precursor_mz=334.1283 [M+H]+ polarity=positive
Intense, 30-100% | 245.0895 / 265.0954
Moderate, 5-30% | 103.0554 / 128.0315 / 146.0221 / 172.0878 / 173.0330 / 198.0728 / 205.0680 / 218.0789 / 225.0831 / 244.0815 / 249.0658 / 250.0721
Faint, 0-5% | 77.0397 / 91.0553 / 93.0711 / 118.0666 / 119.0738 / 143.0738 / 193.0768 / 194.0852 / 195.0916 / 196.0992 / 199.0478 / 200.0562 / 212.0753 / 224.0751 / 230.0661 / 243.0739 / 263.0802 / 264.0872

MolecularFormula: C16H14F3N5
Best-matching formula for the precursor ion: C16H15F3N5+
Main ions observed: 265.0954 C14H12F3N2+; 245.0895 C14H11F2N2+; 225.0831 C14H10FN2+; 172.0878 C10H10N3+; 128.0315 C6H4F2N+
What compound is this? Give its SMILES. FC(F)(F)c1cccnc1NCc1cccc(Cn2cncn2)c1
Instrument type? Bruker timsTOF Pro 2
Energy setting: 40 eV
CCS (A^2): 168.3
